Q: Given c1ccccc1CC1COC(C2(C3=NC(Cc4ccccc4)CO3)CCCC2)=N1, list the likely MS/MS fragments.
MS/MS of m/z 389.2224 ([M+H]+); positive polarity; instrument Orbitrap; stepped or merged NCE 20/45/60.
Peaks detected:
67.0538	4	C5H7+
91.0538	59	C7H7+
94.0647	3	C6H8N+
96.0803	4	C6H10N+
105.0695	9	C8H9+
111.0913	2	C6H11N2+
115.0539	4	C9H7+
117.0695	66	C9H9+
139.0863	3	C7H11N2O+
255.1492	22	C16H19N2O+
389.2220	100	C25H29N2O2+
